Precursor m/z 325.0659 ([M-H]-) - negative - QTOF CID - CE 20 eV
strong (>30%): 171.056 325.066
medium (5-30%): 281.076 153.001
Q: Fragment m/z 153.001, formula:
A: C7H5O2S-
Q: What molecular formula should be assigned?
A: C17H14N2O3S
Q: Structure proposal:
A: c1ccnc2ccc(C(=O)NC(CC(=O)O)c3cccs3)cc12
